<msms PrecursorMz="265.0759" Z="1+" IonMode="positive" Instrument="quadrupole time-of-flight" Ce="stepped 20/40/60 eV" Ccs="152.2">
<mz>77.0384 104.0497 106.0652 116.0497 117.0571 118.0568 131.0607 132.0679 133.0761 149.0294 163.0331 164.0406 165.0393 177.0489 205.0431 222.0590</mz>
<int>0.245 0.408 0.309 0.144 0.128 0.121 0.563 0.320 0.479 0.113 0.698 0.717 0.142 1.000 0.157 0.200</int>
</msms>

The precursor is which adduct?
[M+H]+
Elemental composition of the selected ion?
C11H13N4O2S+
Which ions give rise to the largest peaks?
77.0384 C6H5+
Elemental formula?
C11H12N4O2S
From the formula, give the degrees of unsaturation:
8
Please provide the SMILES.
COC(=O)CSc1nnnn1-c1ccccc1C
